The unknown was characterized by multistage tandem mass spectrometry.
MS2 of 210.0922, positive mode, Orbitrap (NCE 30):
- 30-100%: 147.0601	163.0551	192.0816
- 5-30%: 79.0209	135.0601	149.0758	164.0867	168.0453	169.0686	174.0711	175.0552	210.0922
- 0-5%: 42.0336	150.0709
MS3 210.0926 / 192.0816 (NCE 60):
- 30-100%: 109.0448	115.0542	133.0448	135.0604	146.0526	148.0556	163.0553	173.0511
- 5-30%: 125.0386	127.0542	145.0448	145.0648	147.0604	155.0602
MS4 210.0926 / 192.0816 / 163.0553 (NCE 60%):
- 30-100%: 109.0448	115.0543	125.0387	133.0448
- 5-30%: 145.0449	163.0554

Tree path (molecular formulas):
C11H13FNO2+, minus H2O gives C11H11FNO+, minus CH3N gives C10H8FO+
Q: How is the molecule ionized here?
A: [M+H]+
Q: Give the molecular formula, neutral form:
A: C11H12FNO2
Q: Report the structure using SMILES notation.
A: O=C(O)C1CNCC1c1cccc(F)c1
